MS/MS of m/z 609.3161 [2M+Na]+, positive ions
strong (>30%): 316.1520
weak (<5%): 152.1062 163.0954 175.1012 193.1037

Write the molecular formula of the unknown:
C16H23NO4
Compound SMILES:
COc1ccccc1OCC(=O)NC1CCCC1(C)CO
MS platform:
Bruker timsTOF Pro 2
Which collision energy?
60 eV
Collision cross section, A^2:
250.8
